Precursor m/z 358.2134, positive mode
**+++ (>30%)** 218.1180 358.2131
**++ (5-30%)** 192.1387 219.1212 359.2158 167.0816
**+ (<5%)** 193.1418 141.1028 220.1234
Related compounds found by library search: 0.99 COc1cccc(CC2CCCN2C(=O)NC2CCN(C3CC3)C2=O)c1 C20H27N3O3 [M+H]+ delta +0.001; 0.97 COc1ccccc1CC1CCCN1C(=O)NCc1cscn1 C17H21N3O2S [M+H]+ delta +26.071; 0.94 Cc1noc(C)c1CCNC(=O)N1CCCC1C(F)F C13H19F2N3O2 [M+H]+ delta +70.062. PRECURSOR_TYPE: [M+H]+. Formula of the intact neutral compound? C20H27N3O3. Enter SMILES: COc1ccc(CC2CCCN2C(=O)NC2CCN(C3CC3)C2=O)cc1. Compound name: N-(1-cyclopropyl-2-oxopyrrolidin-3-yl)-2-[(4-methoxyphenyl)methyl]pyrrolidine-1-carboxamide. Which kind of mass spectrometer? Bruker timsTOF Pro 2. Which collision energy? 20 eV. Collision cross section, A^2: 182.1.
